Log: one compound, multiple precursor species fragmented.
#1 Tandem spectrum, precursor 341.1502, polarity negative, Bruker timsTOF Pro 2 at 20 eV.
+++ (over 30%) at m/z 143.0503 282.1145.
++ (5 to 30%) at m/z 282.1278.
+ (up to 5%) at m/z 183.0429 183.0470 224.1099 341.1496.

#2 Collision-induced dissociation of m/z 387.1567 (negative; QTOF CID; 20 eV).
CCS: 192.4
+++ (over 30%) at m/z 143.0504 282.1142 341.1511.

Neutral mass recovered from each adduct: 342.1575 from 341.1502 as [M-H]-, 342.1585 from 387.1567 as [M+HCOO]-.
Formula: C19H22N2O4
Fragments: from the [M+HCOO]- precursor, 341.1511 C19H21N2O4-; 282.1142 C17H16NO3-; 143.0504 C10H7O-
Smiles: NC(=O)CC1(O)CCCN(C(=O)COc2ccc3ccccc3c2)C1
